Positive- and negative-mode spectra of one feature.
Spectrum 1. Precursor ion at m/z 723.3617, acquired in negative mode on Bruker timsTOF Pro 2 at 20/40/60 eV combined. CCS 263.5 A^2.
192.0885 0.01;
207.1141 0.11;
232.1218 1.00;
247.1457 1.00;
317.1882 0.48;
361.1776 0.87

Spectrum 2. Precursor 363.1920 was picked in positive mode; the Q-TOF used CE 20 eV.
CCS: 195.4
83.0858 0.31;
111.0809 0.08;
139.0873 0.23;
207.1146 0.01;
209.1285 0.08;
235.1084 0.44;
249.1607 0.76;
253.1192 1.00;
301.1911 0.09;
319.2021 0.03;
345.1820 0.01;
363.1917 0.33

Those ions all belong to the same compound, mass 362.1845 from 723.3617 as [2M-H]-; 362.1847 from 363.1920 as [M+H]+.
1. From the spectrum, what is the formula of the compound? C19H26N2O5
2. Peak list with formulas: from the [2M-H]- precursor, 361.1776 C19H25N2O5-, 317.1882 C18H25N2O3-, 247.1457 C14H19N2O2-, 207.1141 C11H15N2O2-
3. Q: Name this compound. 2-[(3-cyclohexaneamido-4-methoxyphenyl)carbamoyl]-2,2-dimethylacetic acid
4. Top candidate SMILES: c1c(NC(=O)C(C)(C)C(=O)O)ccc(OC)c1NC(=O)C1CCCCC1
